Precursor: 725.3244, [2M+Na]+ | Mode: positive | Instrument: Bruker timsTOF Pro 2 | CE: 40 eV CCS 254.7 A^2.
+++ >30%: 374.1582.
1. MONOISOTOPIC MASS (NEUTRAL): 351.1682
2. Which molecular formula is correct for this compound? C18H25NO6
